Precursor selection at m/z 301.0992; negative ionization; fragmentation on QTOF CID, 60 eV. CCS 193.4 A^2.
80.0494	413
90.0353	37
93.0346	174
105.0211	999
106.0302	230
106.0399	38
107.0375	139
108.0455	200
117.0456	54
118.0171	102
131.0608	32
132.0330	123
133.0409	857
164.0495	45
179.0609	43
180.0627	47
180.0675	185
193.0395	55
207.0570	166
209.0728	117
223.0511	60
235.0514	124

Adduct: [M-H]-
Neutral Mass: 302.1067
Formula: C16H15FN2O3
Smiles: Cn1ccc(C(=O)NC2(c3ccccc3F)COC2)cc1=O
